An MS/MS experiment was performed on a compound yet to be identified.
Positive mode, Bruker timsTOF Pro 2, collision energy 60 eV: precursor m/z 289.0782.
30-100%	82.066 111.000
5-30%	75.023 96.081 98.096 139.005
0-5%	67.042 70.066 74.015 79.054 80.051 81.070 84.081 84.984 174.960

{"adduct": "[M+H]+", "formula": "C12H17ClN2O2S", "rdbe": "5", "smiles": "O=S(=O)(NCC1CCCNC1)c1ccccc1Cl"}
